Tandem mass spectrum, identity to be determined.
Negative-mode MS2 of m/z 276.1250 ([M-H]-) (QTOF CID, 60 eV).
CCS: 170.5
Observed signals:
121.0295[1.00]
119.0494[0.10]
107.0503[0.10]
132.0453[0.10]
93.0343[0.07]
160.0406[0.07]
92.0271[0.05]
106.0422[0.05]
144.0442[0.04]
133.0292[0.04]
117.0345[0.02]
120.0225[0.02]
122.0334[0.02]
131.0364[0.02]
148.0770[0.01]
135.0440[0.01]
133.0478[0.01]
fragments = 121.0295 C7H5O2-, 119.0494 C8H7O-, 107.0503 C7H7O-
formula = C15H19NO4
rdbe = 7
groups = amide; phenol; benzene ring; morpholine
name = 3-{4-[(2R)-oxolane-2-carbonyl]morpholin-2-yl}phenol
smiles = O=C(C1CCCO1)N1CCOC(c2cccc(O)c2)C1
